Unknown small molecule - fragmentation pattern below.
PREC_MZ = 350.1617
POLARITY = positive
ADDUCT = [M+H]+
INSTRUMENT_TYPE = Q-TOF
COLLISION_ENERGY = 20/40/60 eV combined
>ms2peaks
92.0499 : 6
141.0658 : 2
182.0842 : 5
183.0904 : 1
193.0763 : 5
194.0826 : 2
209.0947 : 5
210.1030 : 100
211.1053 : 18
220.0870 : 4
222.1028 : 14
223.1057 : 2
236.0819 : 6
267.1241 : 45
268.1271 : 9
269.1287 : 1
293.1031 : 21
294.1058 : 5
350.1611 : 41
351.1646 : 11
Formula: C19H19N5O2
Smiles: N(C(=O)CNC(=O)NC1CC1)c1cccc(-c2nc3ccccc3[nH]2)c1
